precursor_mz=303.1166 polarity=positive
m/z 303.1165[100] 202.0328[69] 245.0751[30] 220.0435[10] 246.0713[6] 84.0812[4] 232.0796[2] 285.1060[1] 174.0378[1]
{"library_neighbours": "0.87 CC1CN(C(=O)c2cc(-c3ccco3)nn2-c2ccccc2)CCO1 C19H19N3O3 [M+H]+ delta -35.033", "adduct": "[M+H]+", "formula": "C16H18N2O2S", "smiles": "N1(C(=O)c2csc(-c3ccc(C)cc3)n2)CCOC(C)C1", "name": "2-methyl-4-[2-(4-methylphenyl)-1,3-thiazole-4-carbonyl]morpholine", "instrument": "Bruker timsTOF Pro 2", "collision_energy": "20 eV", "ccs": "172.4"}
